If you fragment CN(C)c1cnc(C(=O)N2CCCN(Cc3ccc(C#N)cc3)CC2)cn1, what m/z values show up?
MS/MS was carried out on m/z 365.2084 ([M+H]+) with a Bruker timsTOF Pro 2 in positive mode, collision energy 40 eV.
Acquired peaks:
150.0670   100 C7H8N3O+, 95.0609   76 C5H7N2+, 122.0718   38 C6H8N3+, 80.0371   9 C4H4N2+, 207.1248   3 C10H15N4O+
